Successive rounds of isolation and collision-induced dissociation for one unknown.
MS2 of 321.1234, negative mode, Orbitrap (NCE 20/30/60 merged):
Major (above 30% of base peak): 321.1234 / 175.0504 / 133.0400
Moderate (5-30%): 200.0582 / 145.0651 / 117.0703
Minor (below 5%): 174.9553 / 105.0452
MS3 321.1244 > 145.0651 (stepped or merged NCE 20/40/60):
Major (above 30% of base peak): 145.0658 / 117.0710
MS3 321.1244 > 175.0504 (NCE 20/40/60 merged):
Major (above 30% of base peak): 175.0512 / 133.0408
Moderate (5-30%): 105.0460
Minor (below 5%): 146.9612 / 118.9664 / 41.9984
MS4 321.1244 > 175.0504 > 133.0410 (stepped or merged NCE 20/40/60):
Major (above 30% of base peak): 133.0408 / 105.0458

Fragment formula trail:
C19H17N2O3- -(C9H8N2O2)-> C10H9O-
C19H17N2O3- -(C10H10O)-> C9H7N2O2- -(C2H2O)-> C7H5N2O-
How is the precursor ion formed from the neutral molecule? [M-H]-. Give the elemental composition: C19H18N2O3. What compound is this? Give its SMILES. CC(=O)Nc1ccc(NC(=O)c2oc3ccc(C)cc3c2C)cc1.
